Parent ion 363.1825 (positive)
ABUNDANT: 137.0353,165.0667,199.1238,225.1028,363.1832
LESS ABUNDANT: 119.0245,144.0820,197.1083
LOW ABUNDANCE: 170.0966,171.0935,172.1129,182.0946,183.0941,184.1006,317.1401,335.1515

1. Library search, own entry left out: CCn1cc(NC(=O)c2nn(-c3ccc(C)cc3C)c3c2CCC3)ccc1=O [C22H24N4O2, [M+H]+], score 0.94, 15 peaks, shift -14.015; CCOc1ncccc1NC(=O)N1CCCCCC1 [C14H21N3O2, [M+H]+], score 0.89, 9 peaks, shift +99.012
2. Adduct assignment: [M+H]+
3. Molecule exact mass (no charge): 362.1743
4. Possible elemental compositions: C21H22N4O2 (+2.6 ppm), C15H24F2N4O4 (-3.7 ppm), C12H25F3N4O5 (-6.9 ppm), C19H21F3N4 (+9.4 ppm), C15H26F4O5 (+9.9 ppm); 65 CHNOPSFCl formulas within 10 ppm
5. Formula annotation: C21H22N4O2
6. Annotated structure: CCn1cc(NC(=O)c2nn(-c3ccccc3C)c3c2CCC3)ccc1=O
7. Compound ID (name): N-(1-ethyl-6-oxo-1,6-dihydropyridin-3-yl)-1-(2-methylphenyl)-1H,4H,5H,6H-cyclopenta[c]pyrazole-3-carboxamide
8. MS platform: Bruker timsTOF Pro 2
9. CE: 40 eV
10. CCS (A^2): 199.0
